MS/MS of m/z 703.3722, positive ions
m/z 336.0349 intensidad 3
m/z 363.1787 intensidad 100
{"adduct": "[2M+Na]+", "neutral_mass": "340.1899", "formula": "C19H24N4O2", "fragments": "363.1787 C19H24N4NaO2+", "instrument": "Bruker timsTOF Pro 2", "collision_energy": "stepped 20/40/60 eV"}
